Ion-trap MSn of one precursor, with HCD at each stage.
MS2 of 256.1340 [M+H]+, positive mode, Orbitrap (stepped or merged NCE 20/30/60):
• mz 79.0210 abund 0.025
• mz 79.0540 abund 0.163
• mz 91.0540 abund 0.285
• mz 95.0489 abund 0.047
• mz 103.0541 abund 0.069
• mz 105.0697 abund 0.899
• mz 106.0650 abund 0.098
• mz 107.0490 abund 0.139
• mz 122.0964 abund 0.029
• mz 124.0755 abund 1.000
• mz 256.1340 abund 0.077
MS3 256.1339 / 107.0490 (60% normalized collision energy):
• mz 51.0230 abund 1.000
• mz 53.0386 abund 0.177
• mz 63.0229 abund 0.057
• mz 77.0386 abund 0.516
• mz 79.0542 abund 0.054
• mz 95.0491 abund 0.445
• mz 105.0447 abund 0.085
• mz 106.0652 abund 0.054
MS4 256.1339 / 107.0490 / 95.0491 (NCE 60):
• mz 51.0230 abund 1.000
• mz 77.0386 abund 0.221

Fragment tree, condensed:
C16H18NO2+, minus C9H11NO gives C7H7O+, minus C gives C6H7O+
1. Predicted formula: C16H17NO2
2. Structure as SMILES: Oc1ccc(C)cc1NC(=O)CCc1ccccc1
